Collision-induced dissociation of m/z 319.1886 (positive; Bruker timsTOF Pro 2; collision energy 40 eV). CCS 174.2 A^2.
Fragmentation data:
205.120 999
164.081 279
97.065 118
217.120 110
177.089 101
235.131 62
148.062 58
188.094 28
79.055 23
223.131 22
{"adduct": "[M+H]+", "formula": "C15H22N6O2", "smiles": "CC1CN(c2nc(N)c3cnn(C)c3n2)CC2(CCCOC2)O1", "name": "1-methyl-6-{2-methyl-1,8-dioxa-4-azaspiro[5.5]undecan-4-yl}-1H-pyrazolo[3,4-d]pyrimidin-4-amine"}
